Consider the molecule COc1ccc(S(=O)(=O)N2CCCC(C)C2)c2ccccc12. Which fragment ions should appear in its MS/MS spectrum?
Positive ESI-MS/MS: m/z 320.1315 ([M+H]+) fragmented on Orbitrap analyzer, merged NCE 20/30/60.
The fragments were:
mz:98.0962 int:15
mz:128.0617 int:9
mz:129.0694 int:2
mz:142.0409 int:16
mz:145.0644 int:30
mz:155.0599 int:12
mz:157.0646 int:37
mz:173.0596 int:73
mz:175.0752 int:59
mz:190.1338 int:3
mz:221.0267 int:100
mz:320.1306 int:30
